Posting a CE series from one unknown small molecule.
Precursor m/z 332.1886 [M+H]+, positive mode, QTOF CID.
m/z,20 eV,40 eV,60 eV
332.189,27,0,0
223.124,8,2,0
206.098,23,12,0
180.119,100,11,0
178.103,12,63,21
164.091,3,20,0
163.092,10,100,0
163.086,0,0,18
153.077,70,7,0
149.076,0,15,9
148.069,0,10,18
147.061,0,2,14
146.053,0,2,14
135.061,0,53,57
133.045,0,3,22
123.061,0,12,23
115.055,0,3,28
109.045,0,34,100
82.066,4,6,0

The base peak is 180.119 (C11H15FN+) when the collision energy is low and 109.045 (C7H6F+) when it is high.
formula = C17H22FN5O
smiles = C(NC(=O)N1CCC(C)C1c1cccc(F)c1)c1cn(CC)nn1
name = N-[(1-ethyl-1H-1,2,3-triazol-4-yl)methyl]-2-(3-fluorophenyl)-3-methylpyrrolidine-1-carboxamide
